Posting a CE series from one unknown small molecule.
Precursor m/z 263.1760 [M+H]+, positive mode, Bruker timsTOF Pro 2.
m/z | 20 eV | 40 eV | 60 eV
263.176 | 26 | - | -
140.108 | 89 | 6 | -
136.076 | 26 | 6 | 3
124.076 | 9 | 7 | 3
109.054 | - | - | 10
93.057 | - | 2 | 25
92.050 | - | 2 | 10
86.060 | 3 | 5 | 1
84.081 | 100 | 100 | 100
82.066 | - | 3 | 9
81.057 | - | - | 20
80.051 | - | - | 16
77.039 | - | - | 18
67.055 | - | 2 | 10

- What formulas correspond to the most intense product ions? 140.108 C8H14NO+, 136.076 C8H10NO+, 109.054 C6H7NO+, 93.057 C6H7N+, 84.081 C5H10N+, 81.057 C5H7N+, 80.051 C5H6N+, 77.039 C6H5+
- Formula: C15H22N2O2
- SMILES: CCC(=O)N1CCC(Nc2cccc(OC)c2)CC1
